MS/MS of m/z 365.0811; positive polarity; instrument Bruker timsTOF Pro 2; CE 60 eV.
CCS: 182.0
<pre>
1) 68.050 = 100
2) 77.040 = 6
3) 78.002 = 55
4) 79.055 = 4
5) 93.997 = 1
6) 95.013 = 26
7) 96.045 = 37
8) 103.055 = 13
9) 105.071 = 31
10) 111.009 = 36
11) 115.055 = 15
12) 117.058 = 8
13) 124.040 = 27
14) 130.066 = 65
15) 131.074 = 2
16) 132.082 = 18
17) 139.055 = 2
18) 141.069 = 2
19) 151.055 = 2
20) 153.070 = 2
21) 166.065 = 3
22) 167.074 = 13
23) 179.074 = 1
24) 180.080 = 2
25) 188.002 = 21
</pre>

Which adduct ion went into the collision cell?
[M+H]+
Which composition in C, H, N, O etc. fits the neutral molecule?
C16H16N2O6S
Assign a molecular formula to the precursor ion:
C16H17N2O6S+
Formula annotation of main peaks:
130.066 C9H8N+, 111.009 C5H3O3+, 105.071 C8H9+, 96.045 C5H6NO+, 78.002 CH4NOS+
Structural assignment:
c1cccc2c1CN(C(=O)c1ccc(S(=O)(=O)NC)o1)C(C(=O)O)C2
